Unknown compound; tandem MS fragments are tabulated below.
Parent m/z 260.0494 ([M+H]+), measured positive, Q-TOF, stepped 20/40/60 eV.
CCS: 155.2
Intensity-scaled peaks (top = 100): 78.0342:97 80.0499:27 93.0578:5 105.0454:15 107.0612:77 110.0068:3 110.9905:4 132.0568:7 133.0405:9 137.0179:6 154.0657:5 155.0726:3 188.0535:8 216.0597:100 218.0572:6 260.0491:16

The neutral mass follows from [M+H]+ as 260.0494 - 1.0073 = 259.0421 Da.
We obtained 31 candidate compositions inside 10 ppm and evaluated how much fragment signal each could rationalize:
C9H10FN3O3S -2.2 ppm, 99%
C12H9N3O2S +2.2 ppm, 99%
C10H14NO3PS -4.2 ppm, 96%
C9H7F2N3O4 +6.4 ppm, 94%
Equal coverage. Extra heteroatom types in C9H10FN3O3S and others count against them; C12H9N3O2S stands (+2.2 ppm, RDBE 10).
Explaining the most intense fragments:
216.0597 C11H10N3S+, loss of CO2
137.0179 C6H5N2S+, loss of C6H5NO2
132.0568 C7H6N3+, loss of C5H4O2S
93.0578 C6H7N+, loss of C6H3N2O2S
80.0499 C5H6N+, loss of C7H4N2O2S
78.0342 C5H4N+, loss of C7H6N2O2S
Output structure O=c1oc(-c2cccs2)nn1Cc1ccccn1, formula C12H9N3O2S.
